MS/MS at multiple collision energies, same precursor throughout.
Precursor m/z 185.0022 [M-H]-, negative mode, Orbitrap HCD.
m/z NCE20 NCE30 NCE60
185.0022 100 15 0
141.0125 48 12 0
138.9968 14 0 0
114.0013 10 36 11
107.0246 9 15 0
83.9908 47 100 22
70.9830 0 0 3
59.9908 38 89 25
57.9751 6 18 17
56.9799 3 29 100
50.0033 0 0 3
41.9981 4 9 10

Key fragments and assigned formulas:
141.0125 C5H5N2OS-; 138.9968 C5H3N2OS-; 114.0013 C4H4NOS-; 83.9908 C3H2NS-; 41.9981 CNO-
State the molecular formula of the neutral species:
C6H6N2O3S
Best-matching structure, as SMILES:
O=C(O)CNC(=O)c1cscn1
